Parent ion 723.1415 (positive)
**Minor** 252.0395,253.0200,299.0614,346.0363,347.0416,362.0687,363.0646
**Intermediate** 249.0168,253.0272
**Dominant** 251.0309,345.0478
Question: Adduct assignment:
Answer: [2M+H]+
Question: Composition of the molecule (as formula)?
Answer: C15H15N5O2S2
Question: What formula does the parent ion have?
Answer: C30H31N10O4S4+
Question: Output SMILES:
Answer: NC(=O)c1cnn(CCc2nc3sc4c(c3c(=O)[nH]2)CCSC4)c1
Question: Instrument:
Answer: Bruker timsTOF Pro 2
Question: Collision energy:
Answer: 60 eV
Question: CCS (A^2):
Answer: 237.5
